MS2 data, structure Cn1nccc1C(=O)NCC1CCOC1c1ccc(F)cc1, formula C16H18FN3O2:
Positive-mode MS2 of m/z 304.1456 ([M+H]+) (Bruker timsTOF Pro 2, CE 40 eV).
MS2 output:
161.0763 ... 0.03 (C11H10F+)
146.0530 ... 0.08 (C10H7F+)
138.0669 ... 0.24
109.0401 ... 1.00 (C5H5N2O+)
95.0608 ... 0.05
83.0604 ... 0.11 (C4H7N2+)
CCS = 169.2
